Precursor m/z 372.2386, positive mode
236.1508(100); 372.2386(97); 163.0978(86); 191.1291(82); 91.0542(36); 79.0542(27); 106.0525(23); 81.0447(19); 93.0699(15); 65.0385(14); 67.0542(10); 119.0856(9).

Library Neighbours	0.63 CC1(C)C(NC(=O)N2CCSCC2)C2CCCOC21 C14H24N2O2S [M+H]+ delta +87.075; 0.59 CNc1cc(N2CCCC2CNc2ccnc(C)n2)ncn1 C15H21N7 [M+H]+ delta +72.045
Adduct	[M+H]+
Formula	C20H29N5O2
Rdbe	9
Smiles	Cc1nc(C(=O)N2CC=CCC23CCOCC3)nc(N2CCC(N)C2)c1C
Instrument	Orbitrap ID-X, MSn scans merged into one pseudo-MS2
Collision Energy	NCE 20/40/45/60 merged
